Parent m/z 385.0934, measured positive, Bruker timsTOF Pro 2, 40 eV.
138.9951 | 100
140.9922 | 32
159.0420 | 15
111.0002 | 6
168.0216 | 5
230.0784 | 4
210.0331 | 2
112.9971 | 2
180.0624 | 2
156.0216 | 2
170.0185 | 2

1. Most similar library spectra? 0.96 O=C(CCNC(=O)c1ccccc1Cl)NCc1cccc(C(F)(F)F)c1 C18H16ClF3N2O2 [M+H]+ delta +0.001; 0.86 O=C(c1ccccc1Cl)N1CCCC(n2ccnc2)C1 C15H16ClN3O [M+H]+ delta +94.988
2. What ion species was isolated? [M+H]+
3. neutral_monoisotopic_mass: 384.0852
4. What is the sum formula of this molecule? C18H16ClF3N2O2
5. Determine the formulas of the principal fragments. 230.0784 C11H11F3NO+, 168.0216 C8H7ClNO+, 159.0420 C8H6F3+
6. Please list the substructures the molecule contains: amide; benzene ring; trifluoromethyl; aryl chloride
7. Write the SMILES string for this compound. O=C(CCNC(=O)c1ccc(Cl)cc1)NCc1cccc(C(F)(F)F)c1
